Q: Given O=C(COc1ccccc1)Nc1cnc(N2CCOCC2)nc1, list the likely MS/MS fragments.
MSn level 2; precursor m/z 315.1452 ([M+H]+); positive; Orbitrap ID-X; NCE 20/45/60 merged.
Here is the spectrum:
strong (>30%): 315.1452 [C16H19N4O3+]
medium (5-30%): 82.0522 110.0471 149.0230 149.0818 [C7H9N4+] 177.0769 [C8H9N4O+] 178.0846 [C8H10N4O+] 193.1082 [C9H13N4O+] 221.1032 [C10H13N4O2+]
weak (<5%): 135.0788 [C7H9N3+] 137.0818 [C6H9N4+] 271.1192 [C14H15N4O2+]
